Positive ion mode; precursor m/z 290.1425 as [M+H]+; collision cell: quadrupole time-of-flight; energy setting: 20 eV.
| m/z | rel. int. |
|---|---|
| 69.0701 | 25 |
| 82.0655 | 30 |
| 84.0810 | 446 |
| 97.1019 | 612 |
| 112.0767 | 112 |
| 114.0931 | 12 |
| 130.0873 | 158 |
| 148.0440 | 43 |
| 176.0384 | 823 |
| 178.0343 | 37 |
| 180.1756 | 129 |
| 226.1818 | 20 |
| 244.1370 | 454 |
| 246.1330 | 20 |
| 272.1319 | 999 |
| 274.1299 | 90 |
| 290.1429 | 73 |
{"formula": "C13H23NO4S", "smiles": "C(C1CCCCC1)S(=O)(=O)N1CC(C)C(C(=O)O)C1"}
